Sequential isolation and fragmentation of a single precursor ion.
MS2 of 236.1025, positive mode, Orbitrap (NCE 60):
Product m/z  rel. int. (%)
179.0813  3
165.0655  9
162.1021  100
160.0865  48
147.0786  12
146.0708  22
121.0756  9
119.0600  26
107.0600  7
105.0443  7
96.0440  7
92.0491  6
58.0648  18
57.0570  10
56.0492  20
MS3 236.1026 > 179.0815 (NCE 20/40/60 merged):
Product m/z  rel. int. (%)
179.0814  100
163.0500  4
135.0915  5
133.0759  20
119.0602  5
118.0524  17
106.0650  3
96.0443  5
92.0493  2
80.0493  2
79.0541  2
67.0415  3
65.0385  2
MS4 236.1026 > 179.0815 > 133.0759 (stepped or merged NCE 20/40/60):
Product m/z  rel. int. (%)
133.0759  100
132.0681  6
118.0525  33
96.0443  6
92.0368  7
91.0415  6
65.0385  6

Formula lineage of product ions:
C11H14N3O3+ -(C2H3NO)-> C9H11N2O2+ -(CH2O2)-> C8H9N2+
adduct	[M+H]+
formula	C11H13N3O3
smiles	O=C1CN(c2cccc(C(=O)O)n2)CCN1C
name	6-(4-methyl-3-oxopiperazin-1-yl)pyridine-2-carboxylic acid
